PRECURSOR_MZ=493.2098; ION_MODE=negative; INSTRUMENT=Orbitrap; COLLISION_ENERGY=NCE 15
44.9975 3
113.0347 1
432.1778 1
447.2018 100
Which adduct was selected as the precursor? [M+HCOO]-. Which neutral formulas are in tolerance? C15H37N4O7PS (-1.0 ppm), C25H28N4O4 (+1.2 ppm), C19H38F2O5S2 (-2.8 ppm), C15H35ClFN6O4P (-3.1 ppm), C25H28F4N2O (-4.9 ppm); 81 CHNOPSFCl formulas within 5 ppm. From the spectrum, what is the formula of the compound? C25H28N4O4. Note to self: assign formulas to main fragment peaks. 447.2018 C25H27N4O4-. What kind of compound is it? Carboxylic acids and derivatives. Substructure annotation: amide, methoxy, benzene ring, indole. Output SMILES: COc1ccc(OC)c2c1cc(C(=O)NC(C)C(=O)NCCc1c[nH]c3ccccc13)n2C.
